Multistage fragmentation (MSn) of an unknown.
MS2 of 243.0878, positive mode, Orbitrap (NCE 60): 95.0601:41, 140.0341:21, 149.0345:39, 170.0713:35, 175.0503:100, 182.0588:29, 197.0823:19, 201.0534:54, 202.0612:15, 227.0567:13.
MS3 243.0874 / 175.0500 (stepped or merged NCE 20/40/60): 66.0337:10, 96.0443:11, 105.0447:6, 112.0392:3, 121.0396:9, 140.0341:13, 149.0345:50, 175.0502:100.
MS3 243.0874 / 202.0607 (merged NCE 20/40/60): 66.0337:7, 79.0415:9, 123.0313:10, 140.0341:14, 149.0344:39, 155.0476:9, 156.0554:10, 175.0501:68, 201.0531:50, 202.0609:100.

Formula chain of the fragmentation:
C12H11N4O2+, minus C2H3N gives C10H8N3O2+
Which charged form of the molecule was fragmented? [M+H]+. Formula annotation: C12H10N4O2. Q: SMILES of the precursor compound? Cn1cc(-c2cn3ccc(C(=O)O)cc3n2)cn1.
